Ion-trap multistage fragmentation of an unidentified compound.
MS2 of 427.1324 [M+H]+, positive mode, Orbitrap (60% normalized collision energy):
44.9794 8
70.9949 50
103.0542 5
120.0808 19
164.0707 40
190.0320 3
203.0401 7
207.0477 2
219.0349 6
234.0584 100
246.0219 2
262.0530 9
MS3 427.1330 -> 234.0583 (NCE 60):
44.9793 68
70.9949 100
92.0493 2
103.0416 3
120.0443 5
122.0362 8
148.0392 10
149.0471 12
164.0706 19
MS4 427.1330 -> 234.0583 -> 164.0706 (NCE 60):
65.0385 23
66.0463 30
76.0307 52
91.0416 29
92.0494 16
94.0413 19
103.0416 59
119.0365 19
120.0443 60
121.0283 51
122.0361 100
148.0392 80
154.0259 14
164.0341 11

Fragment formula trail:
C22H23N2O5S+ -(C10H11NO3)-> C12H12NO2S+ -(C3H2S)-> C9H10NO2+
So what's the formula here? C22H22N2O5S. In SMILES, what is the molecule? COc1ccc(-c2nc(CC(=O)NC(Cc3ccccc3)C(=O)O)cs2)cc1OC.
